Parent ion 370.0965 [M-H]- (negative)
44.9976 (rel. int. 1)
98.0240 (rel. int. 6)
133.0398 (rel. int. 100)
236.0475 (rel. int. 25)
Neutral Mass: 371.1037
Formula: C19H18ClN3O3
Fragments: 236.0475 C12H11ClNO2-
Groups: amide, benzene ring, aryl chloride
Smiles: O=C(CCC(=O)Nc1noc2ccccc12)NCCc1ccc(Cl)cc1
Name: N-(1,2-BENZOXAZOL-3-YL)-N'-[2-(4-CHLOROPHENYL)ETHYL]BUTANEDIAMIDE
Instrument: Orbitrap ID-X
Collision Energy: NCE 20%
